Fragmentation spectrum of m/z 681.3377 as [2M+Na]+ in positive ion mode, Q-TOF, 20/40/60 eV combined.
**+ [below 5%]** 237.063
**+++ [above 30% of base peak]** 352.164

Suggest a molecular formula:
C18H23N3O3
Determine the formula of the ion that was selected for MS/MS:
C36H46N6NaO6+
Determine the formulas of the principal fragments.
352.164 C18H23N3NaO3+
Identify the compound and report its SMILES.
CCc1ccccc1-n1cc(O)c(C(=O)N2CCOCCC2C)n1
Name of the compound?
1-(2-ethylphenyl)-3-(5-methyl-1,4-oxazepane-4-carbonyl)-1H-pyrazol-4-ol
